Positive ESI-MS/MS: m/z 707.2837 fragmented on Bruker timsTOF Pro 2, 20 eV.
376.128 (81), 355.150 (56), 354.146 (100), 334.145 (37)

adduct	[2M+H]+
neutral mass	353.1376
formula	C19H19N3O4
